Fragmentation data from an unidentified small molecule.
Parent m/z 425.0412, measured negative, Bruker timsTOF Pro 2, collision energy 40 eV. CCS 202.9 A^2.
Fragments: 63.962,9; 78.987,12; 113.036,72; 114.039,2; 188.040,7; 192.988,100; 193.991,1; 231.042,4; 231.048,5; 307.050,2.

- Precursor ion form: [M-H]-
- Monoisotopic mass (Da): 426.0475
- Give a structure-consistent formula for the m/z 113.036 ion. C4H5N2O2-
- What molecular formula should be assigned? C18H19ClN2O4S2
- Predicted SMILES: O=C(CCNC(=O)c1ccc(-c2ccc(Cl)cc2)s1)NC1CCS(=O)(=O)C1
